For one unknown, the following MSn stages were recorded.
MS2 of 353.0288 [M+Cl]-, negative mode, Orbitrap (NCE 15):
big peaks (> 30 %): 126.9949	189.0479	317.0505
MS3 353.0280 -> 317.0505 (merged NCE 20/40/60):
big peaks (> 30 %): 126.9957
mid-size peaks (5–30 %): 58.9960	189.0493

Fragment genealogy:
C16H15Cl2N2OS- -(ClH)-> C16H14ClN2OS-
Proposed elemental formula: C16H15ClN2OS. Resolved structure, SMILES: Clc1ccc(OCCSCc2nc3ccccc3[nH]2)cc1.
